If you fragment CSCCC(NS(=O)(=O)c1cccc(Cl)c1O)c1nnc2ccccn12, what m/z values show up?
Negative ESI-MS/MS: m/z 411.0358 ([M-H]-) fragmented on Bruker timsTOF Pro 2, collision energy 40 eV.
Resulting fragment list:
118.0413; 353 | 126.9959; 932 | 141.9834; 104 | 180.0223; 180 | 190.9577; 999 | 243.9836; 73
